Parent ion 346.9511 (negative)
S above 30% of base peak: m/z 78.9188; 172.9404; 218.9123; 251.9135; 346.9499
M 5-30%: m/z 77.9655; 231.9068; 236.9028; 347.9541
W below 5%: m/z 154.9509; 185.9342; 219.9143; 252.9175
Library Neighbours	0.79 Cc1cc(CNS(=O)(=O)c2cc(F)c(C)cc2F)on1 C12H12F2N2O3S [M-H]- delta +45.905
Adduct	[M-H]-
Formula	C11H10BrFN2O3S
Groups	sulfonamide; benzene ring; aryl fluoride; aryl bromide
Name	4-bromo-2-fluoro-N-[(3-methyl-1,2-oxazol-5-yl)methyl]benzene-1-sulfonamide
Smiles	Cc1cc(CNS(=O)(=O)c2ccc(Br)cc2F)on1
Instrument	Bruker timsTOF Pro 2
Collision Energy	20/40/60 eV combined
Ccs	165.2
